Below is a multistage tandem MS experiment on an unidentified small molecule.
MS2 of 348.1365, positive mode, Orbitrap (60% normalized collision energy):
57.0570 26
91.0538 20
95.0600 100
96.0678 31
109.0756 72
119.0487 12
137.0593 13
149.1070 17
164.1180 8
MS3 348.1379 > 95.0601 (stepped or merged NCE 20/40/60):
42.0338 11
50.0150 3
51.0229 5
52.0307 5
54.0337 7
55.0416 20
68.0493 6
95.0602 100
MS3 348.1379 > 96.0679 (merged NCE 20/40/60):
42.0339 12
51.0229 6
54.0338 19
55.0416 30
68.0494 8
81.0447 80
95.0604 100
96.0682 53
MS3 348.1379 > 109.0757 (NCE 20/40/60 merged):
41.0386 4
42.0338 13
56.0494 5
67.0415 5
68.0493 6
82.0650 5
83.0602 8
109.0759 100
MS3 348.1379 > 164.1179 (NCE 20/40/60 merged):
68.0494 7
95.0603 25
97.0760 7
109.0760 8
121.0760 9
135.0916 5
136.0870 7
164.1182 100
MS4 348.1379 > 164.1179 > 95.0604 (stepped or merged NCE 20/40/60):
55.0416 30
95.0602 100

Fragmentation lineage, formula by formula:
C17H22N3O3S+ -(C12H15NO3S)-> C5H7N2+
C17H22N3O3S+ -(C12H14NO3S)-> C5H8N2+
C17H22N3O3S+ -(C11H13NO3S)-> C6H9N2+
C17H22N3O3S+ -(C8H8O3S)-> C9H14N3+ -(C4H7N)-> C5H7N2+
- How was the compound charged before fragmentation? [M+H]+
- Give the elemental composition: C17H21N3O3S
- Which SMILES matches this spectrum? CC(=O)c1cccc(S(=O)(=O)N2CCCC(c3ccn(C)n3)C2)c1
